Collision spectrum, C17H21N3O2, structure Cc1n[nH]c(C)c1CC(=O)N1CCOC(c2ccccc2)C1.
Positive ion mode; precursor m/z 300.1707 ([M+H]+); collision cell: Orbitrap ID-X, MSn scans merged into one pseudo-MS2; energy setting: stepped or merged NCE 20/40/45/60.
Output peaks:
peakList = {42.0339: 0.397, 45.0335: 0.026, 52.0182: 0.041, 53.0260: 0.058, 68.0494: 0.271, 91.0542: 0.062, 95.0491: 0.024, 103.0542: 0.052, 105.0698: 0.053, 109.0759: 1.000, 119.0729: 0.039, 120.0807: 0.039, 137.0709: 0.068, 146.0964: 0.047, 164.1070: 0.294, 300.1712: 0.399}
